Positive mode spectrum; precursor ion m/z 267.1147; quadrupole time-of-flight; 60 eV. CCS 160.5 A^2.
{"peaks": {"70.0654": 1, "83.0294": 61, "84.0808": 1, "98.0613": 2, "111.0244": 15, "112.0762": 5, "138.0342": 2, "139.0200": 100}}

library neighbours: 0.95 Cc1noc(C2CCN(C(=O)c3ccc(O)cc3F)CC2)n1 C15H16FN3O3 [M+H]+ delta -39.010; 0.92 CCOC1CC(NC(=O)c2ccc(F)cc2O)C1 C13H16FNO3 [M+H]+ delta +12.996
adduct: [M+H]+
formula: C13H15FN2O3
precursor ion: C13H16FN2O3+
name: 2-fluoro-6-hydroxy-N-(1-methyl-6-oxopiperidin-3-yl)benzamide
smiles: CN1CC(NC(=O)c2c(O)cccc2F)CCC1=O
